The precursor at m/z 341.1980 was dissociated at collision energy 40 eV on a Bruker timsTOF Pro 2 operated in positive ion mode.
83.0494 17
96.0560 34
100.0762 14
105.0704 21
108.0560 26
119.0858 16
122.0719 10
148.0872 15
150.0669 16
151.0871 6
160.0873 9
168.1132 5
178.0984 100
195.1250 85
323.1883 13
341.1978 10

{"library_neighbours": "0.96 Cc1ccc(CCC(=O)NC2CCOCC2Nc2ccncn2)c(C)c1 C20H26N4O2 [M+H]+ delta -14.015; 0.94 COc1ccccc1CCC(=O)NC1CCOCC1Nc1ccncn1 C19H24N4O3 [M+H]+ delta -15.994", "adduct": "[M+H]+", "candidate_formulas": "C13H30Cl2N6 (-0.5 ppm), C19H24N4O2 (+2.3 ppm), C15H29FO7 (+2.9 ppm), C12H29FN6S2 (+8.3 ppm); 37 CHNOPSFCl formulas within 10 ppm", "formula": "C19H24N4O2", "fragments": "195.1250 C9H15N4O+, 178.0984 C9H12N3O+, 96.0560 C4H6N3+", "smiles": "Cc1ccccc1CCC(=O)NC1CCOCC1Nc1ccncn1"}
